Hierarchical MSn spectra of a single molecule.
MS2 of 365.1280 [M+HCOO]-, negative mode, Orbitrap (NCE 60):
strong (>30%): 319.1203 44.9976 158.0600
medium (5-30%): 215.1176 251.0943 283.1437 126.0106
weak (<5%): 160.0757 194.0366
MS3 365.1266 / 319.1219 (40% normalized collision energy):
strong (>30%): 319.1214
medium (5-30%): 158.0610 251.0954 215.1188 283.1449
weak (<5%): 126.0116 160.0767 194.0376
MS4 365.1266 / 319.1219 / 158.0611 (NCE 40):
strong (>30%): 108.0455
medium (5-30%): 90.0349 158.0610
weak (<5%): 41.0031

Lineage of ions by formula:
C18H22ClN2O4-, minus CH2O2 gives C17H20ClN2O2-, minus C7H12ClNO gives C10H8NO-
{"formula": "C17H21ClN2O2", "smiles": "O=C(NC1CCCCC1)c1cc(NC(=O)C2CC2)ccc1Cl"}
